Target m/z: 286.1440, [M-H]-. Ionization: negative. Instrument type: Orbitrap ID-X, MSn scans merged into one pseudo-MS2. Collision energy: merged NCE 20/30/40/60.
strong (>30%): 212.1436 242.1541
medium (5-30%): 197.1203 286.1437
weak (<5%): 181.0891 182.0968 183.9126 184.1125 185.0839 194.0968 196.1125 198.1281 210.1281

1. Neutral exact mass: 287.1521
2. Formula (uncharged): C17H21NO3
3. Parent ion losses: CO2 (carbon dioxide) to 242.1541
4. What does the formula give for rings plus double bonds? 8
5. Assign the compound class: Organoheterocyclic compounds > Indoles and derivatives > Indolyl carboxylic acids and derivatives
6. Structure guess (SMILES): CCc1cccc2c3c([nH]c12)C(CC)(CC(=O)O)OCC3
7. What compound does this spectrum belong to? etodolac
